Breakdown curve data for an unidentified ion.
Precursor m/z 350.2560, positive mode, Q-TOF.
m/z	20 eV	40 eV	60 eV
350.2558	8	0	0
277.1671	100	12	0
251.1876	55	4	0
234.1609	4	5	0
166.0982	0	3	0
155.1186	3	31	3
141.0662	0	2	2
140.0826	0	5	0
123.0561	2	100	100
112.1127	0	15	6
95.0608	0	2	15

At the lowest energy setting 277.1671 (C14H21N4O2+) is the base peak; at the highest, 123.0561 (C6H7N2O+) is.
1. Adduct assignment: [M+H]+
2. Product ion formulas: 277.1671 C14H21N4O2+, 251.1876 C13H23N4O+, 155.1186 C8H15N2O+, 123.0561 C6H7N2O+, 112.1127 C7H14N+, 95.0608 C5H7N2+
3. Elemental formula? C18H31N5O2
4. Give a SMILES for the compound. CCc1nc(C(=O)N2CCCC(C(C)NC(=O)NC(C)(C)C)C2)c[nH]1
